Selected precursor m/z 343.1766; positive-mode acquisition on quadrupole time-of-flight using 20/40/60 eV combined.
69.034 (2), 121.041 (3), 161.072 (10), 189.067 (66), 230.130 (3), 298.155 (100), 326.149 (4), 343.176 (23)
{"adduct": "[M+H]+", "candidate_formulas": "C18H22N4O3 (+0.4 ppm), C15H31FO3S2 (-1.6 ppm), C18H25ClF2N2 (+5.5 ppm), C9H27N8O2PS (-6.4 ppm); 48 CHNOPSFCl formulas within 10 ppm", "formula": "C18H22N4O3", "precursor_ion": "C18H23N4O3+", "fragments": "298.155 C17H20N3O2+; 189.067 C10H9N2O2+; 161.072 C9H9N2O+", "smiles": "NC(=O)C1C2CCCC2CN1C(=O)c1ccnc(NC(=O)C2CC2)c1"}
